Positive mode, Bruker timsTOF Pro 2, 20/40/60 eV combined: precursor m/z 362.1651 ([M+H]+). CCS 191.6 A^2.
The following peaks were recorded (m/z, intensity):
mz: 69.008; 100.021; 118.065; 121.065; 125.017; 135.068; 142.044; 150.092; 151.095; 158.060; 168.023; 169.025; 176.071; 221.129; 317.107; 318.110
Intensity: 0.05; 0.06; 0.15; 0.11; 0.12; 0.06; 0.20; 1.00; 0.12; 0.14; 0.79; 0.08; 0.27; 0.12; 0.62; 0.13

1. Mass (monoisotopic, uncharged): 361.1572
2. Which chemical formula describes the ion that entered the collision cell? C17H24N5O2S+
3. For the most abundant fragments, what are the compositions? 317.107 C15H17N4O2S+, 221.129 C12H17N2O2+, 176.071 C10H10NO2+, 168.023 C6H6N3OS+, 158.060 C10H8NO+, 150.092 C9H12NO+, 142.044 C5H8N3S+, 118.065 C8H8N+
4. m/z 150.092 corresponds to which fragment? C9H12NO+
5. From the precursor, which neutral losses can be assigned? C2H7N (dimethylamine or ethylamine) to 317.107
6. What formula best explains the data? C17H23N5O2S
7. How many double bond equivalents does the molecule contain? 9
8. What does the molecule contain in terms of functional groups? methoxy, tertiary amine, urea, benzene ring
9. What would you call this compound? 3-(5-cyclopropyl-1,3,4-thiadiazol-2-yl)-1-[2-(dimethylamino)-2-(4-methoxyphenyl)ethyl]urea
10. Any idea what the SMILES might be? COc1ccc(C(CNC(=O)Nc2nnc(C3CC3)s2)N(C)C)cc1
